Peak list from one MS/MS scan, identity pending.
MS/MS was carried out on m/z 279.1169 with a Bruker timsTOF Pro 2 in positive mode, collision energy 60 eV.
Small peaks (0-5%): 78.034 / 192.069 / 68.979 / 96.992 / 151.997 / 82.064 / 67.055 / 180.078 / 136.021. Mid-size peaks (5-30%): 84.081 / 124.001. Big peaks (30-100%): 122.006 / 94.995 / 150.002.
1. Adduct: [M+H]+
2. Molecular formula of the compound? C14H18N2O2S
3. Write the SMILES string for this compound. CCOC1CCN(C(=O)c2cc3sccc3[nH]2)CC1
